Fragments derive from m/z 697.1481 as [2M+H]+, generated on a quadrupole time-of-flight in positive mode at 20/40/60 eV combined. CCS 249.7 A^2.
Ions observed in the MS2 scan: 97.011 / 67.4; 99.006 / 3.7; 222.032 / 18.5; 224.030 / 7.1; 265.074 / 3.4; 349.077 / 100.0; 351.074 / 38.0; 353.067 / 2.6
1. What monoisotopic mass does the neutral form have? 348.0699
2. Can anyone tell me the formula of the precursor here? C34H35Cl2N4O4S2+
3. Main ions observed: 349.077 C17H18ClN2O2S+, 265.074 C13H14ClN2O2+, 222.032 C11H9ClNO2+, 97.011 C5H5S+
4. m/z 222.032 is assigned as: C11H9ClNO2+
5. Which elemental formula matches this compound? C17H17ClN2O2S
6. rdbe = 10
7. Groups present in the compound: amide; lactam; benzene ring; thiophene; aryl chloride
8. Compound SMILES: CN(Cc1ccsc1)C(=O)c1ccc(Cl)c(N2CCCC2=O)c1
